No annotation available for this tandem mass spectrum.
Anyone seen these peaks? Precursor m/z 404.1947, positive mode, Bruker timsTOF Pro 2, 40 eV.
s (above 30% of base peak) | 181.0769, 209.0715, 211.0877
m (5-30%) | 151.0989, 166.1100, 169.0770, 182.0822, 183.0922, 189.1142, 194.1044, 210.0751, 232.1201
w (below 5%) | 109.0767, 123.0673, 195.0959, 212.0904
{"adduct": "[M+H]+", "formula": "C20H21N9O", "rdbe": "15", "groups": "amide; aniline nitrogen; benzene ring; pyridine; piperidine", "smiles": "Cc1c(C(=O)N2CCC(c3nnc(N)[nH]3)CC2)nnn1-c1cccc2cccnc12"}
